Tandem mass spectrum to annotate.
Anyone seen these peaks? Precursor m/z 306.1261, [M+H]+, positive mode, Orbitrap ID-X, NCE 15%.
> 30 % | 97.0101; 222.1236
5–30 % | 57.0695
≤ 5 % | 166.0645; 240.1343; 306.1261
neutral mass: 305.1198
fragments: 222.1236 C11H16N3O2+; 97.0101 C5H5S+; 57.0695 C4H9+
formula: C15H19N3O2S
rdbe: 8
smiles: CC(C)(C)c1noc(C2CC(=O)N(Cc3cccs3)C2)n1
